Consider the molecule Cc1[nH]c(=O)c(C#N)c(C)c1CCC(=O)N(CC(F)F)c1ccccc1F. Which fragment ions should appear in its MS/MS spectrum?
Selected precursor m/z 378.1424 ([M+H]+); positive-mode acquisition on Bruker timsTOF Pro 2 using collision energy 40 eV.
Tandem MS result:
+++ 30-100%: m/z 161.0714
++ 5-30%: m/z 176.0686 203.0814 378.1425
+ 0-5%: m/z 133.0761 156.0628 198.0725 202.0476 218.0787
Ion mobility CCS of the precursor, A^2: 180.2
